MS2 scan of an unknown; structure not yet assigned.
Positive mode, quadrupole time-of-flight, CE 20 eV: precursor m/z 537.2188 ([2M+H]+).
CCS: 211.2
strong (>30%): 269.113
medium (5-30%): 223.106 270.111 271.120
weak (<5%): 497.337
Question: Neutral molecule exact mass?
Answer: 268.1059
Question: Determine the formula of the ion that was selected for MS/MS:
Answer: C24H33N4O10+
Question: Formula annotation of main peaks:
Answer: 269.113 C12H17N2O5+, 223.106 C11H15N2O3+
Question: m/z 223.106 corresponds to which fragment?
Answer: C11H15N2O3+
Question: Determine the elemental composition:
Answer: C12H16N2O5
Question: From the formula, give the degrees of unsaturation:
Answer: 6
Question: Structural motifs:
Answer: carboxylic acid; amide; morpholine
Question: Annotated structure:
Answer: Cc1noc(C)c1C(=O)N1CCOC(C)(C(=O)O)C1
